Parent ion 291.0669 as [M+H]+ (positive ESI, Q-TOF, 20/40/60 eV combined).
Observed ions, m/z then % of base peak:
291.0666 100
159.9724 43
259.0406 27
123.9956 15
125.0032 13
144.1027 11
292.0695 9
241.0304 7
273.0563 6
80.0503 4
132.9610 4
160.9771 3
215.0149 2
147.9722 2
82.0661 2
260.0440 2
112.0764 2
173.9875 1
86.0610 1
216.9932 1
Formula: C12H16Cl2N2O2
Smiles: COC1CC(CO)N(Cc2ncc(Cl)cc2Cl)C1
Name: [(2S,4S)-1-[(3,5-dichloropyridin-2-yl)methyl]-4-methoxypyrrolidin-2-yl]methanol
